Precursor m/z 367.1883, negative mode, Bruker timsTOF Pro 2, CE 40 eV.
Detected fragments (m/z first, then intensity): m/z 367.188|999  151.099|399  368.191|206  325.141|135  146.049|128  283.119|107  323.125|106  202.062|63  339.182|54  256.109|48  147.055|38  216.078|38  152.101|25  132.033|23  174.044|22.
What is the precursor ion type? [M-H]-. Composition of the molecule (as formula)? C19H24N6O2. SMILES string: CC(C)n1cnnc1C1CCCN(C(=O)c2ccc3[nH]c(=O)n(C)c3c2)C1.
